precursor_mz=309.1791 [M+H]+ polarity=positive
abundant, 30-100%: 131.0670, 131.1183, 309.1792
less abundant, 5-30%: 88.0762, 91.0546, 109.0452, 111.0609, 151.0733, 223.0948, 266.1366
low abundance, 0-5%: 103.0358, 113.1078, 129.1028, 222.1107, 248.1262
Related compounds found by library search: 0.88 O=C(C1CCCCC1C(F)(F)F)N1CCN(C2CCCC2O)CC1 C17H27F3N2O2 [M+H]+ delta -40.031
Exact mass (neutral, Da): 308.1712
Give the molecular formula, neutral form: C14H23F3N2O2
Please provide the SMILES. O=C(C1CCCC(C(F)(F)F)C1)N1CCN(CCO)CC1
MS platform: Bruker timsTOF Pro 2
CE: 20/40/60 eV combined
Collision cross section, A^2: 176.5
